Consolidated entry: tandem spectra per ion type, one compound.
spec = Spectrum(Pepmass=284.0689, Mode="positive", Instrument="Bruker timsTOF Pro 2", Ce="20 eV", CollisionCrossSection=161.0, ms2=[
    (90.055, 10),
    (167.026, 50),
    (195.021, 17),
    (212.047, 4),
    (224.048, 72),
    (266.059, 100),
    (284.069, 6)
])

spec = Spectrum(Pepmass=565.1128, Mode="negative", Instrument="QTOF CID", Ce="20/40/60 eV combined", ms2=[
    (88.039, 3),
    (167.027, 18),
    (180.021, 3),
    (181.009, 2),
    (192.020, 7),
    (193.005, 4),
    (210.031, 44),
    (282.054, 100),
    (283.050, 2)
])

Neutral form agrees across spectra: 283.0616 from 284.0689 as [M+H]+; 283.0600 from 565.1128 as [2M-H]-.
- Empirical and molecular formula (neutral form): C13H14ClNO4
- For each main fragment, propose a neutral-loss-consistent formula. from the [M+H]+ precursor, 266.059 C13H13ClNO3+, 224.048 C11H11ClNO2+, 195.021 C10H8ClO2+, 167.026 C9H8ClO+, 90.055 C3H8NO2+
- Structure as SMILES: O=C(O)CCNC(=O)C1COc2ccc(Cl)cc2C1
- Molecule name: 3-[(6-chloro-3,4-dihydro-2H-1-benzopyran-3-yl)formamido]propanoic acid
